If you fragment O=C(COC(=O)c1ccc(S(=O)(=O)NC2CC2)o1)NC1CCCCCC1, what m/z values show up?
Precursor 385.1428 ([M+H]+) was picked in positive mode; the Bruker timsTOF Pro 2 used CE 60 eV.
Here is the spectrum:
77.039 12
94.006 11 = C5H2O2+
94.065 100 = C6H8N+
95.013 20 = C5H3O2+
111.008 31 = C5H3O3+
122.061 15 = C7H8NO+
150.055 13 = C8H8NO2+
214.017 20 = C8H8NO4S+
Ion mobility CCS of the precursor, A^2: 200.4
